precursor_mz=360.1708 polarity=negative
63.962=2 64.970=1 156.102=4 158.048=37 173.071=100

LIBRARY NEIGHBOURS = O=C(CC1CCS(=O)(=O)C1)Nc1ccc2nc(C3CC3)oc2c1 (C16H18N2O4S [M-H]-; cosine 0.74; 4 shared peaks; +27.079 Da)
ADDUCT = [M-H]-
FORMULA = C22H23N3O2
FRAGMENTS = 173.071 C10H9N2O-; 158.048 C9H6N2O-
SMILES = Cn1c(=O)ccc2ccc(NC(=O)NC3(C)CCCc4ccccc43)cc21
INSTRUMENT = Orbitrap ID-X
COLLISION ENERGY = NCE 60
